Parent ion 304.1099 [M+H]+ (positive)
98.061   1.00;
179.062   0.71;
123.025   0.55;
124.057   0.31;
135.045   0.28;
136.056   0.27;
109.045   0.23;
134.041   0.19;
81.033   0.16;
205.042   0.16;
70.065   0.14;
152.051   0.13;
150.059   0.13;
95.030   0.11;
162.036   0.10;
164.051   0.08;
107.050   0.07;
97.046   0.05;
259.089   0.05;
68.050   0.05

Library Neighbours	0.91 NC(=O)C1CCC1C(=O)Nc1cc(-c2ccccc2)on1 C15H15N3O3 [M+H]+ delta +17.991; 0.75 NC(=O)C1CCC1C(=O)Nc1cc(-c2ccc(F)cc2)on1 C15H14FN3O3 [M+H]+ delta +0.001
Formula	C15H14FN3O3
Precursor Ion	C15H15FN3O3+
Rdbe	10
Smiles	NC(=O)C1CCC1C(=O)Nc1cc(-c2cccc(F)c2)on1
Name	N1-[5-(3-fluorophenyl)-1,2-oxazol-3-yl]cyclobutane-1,2-dicarboxamide
Instrument	Bruker timsTOF Pro 2
Collision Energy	40 eV
Ccs	168.9
